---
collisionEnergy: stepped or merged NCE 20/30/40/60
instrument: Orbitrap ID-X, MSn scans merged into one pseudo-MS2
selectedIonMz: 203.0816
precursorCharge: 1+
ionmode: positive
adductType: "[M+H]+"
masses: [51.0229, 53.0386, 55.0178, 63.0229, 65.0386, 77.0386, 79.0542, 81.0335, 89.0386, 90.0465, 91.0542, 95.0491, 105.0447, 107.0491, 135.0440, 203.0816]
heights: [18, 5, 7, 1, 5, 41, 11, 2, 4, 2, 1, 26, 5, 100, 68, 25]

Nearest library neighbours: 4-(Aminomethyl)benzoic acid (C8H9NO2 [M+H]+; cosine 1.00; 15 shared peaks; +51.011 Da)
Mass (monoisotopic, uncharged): 202.0742
MolecularFormula: C11H10N2O2
Diagnostic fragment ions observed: 77.0386 = phenyl
Functional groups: carboxylic acid; benzene ring; imidazole
Translate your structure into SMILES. c1cn(Cc2ccc(C(=O)O)cc2)cn1
Substance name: 4-(1H-imidazol-1-ylmethyl)benzoic acid
